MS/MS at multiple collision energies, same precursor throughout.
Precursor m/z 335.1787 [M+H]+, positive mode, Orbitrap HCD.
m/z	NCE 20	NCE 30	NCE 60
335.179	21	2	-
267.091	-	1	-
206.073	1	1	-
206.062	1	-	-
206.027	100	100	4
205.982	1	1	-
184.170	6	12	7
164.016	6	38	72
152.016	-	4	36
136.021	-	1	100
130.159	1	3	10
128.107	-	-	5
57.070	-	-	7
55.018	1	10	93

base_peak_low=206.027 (C10H8NO2S+); base_peak_high=136.021 (C7H6NS+)
What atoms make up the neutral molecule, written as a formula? C18H26N2O2S. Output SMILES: CCCCN(CCCC)C(=O)CCn1c(=O)sc2ccccc21.
